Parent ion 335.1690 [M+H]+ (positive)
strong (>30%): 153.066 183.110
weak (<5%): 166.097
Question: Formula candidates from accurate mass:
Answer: C14H21F3N4O2 (+0.2 ppm), C9H22ClF3N8 (+2.7 ppm), C15H26O8 (-3.1 ppm), C11H23ClN8O2 (-4.6 ppm); 19 CHNOPSFCl formulas within 5 ppm
Question: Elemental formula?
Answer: C14H21F3N4O2
Question: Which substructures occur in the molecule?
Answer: tertiary amine, urea, piperazine, trifluoromethyl
Question: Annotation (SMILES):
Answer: CC(C)c1cc(NC(=O)N2CCN(CC(F)(F)F)C(C)C2)no1
Question: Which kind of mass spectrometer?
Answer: Orbitrap ID-X
Question: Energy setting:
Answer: NCE 20
